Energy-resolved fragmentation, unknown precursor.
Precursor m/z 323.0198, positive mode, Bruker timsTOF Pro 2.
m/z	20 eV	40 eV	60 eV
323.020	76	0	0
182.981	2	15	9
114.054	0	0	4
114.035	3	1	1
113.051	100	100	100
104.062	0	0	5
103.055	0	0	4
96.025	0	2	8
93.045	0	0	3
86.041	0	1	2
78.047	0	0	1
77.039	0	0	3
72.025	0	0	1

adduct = [M+H]+
fragments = 113.051 C5H6FN2+
formula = C14H12BrFN2O
smiles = Cc1ccc(CC(=O)Nc2ccncc2F)cc1Br
